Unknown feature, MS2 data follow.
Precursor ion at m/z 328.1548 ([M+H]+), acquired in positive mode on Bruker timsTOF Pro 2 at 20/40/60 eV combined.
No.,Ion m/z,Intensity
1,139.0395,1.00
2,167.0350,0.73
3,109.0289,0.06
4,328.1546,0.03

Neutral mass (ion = [M+H]+): 328.1548 - 1.0073 = 327.1475 Da.
39 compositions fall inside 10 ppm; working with C19H21NO4 (+1.4 ppm; RDBE 10).
Fragment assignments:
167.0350 C8H7O4+, loss of C11H15N
139.0395 C7H7O3+, loss of C12H15NO
109.0289 C6H5O2+, loss of C13H17NO2
Which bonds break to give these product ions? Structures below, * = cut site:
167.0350 *C(=O)COc1c(C)occc1=O
139.0395 *COc1c(C)occc1=O
109.0289 *c1c(C)occc1=O
On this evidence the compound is N-[(2,3-dihydro-1H-inden-1-yl)methyl]-N-methyl-2-[(2-methyl-4-oxo-4H-pyran-3-yl)oxy]acetamide (C19H21NO4), SMILES Cc1occc(=O)c1OCC(=O)N(C)CC1CCc2ccccc21.
